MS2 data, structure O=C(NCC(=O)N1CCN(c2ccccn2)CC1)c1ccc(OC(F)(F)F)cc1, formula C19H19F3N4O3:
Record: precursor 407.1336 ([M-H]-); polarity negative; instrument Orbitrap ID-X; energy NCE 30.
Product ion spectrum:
84.9903 7 "CF3O-";
93.0458 2 "C5H5N2-";
133.0405 3;
162.1033 20 "C9H12N3-";
176.0824 3 "C9H10N3O-";
200.0327 4 "C9H5F3NO-";
244.0227 100 "C10H5F3NO3-";
244.0578 10;
245.1042 3 "C12H13N4O2-";
273.0860 17 "C12H12F3N2O2-";
324.0976 9;
407.1352 13 "C19H18F3N4O3-"
